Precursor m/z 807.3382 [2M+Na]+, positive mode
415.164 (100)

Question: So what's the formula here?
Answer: C23H24N2O4
Question: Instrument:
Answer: Bruker timsTOF Pro 2
Question: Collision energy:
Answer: 20 eV
Question: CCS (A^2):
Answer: 279.9
